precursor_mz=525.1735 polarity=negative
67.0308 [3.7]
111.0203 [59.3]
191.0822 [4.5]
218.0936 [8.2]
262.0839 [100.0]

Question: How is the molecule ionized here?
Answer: [2M-H]-
Question: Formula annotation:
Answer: C12H13N3O4
Question: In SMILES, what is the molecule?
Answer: Cc1coc(C(=O)NCCn2cnc(C(=O)O)c2)c1
Question: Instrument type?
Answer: Bruker timsTOF Pro 2
Question: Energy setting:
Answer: stepped 20/40/60 eV
Question: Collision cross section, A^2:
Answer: 207.7
